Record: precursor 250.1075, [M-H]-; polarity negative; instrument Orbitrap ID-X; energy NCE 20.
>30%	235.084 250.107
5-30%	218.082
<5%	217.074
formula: C13H17NO4
smiles: C(=C)Cc1cc(OC)c(O)c(C(=O)NCCO)c1
name: Alibendol
